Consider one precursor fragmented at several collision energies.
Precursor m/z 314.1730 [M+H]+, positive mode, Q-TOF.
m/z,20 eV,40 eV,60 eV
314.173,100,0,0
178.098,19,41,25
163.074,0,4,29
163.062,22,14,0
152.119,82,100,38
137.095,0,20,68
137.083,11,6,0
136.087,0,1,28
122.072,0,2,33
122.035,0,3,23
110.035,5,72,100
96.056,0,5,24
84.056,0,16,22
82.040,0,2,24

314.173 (C15H20N7O+) is most intense at low collision energy but is overtaken by 110.035 (C4H4N3O+) at high collision energy.
Q: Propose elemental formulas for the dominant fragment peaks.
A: 178.098 C9H12N3O+, 163.062 C7H7N4O+, 152.119 C8H14N3+, 137.083 C6H9N4+, 136.087 C7H10N3+, 122.072 C6H8N3+, 122.035 C5H4N3O+, 110.035 C4H4N3O+
Q: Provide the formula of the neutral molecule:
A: C15H19N7O
Q: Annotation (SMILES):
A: N#CCCn1ccc(NC(=O)Nc2ccc(C(C)(C)C)nn2)n1
